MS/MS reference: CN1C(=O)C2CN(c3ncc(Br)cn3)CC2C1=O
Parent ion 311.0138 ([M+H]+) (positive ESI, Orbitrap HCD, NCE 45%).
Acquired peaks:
large (over 30%): 185.9661 [C5H5BrN3+]
medium (5 to 30%): 126.0548 [C6H8NO2+]; 138.0549 [C7H8NO2+]; 173.9663 [C4H5BrN3+]; 223.9821 [C8H7BrN3+]; 311.0141 [C11H12BrN4O2+]
small (up to 5%): 110.0599 [C6H8NO+]; 251.9768 [C9H7BrN3O+]
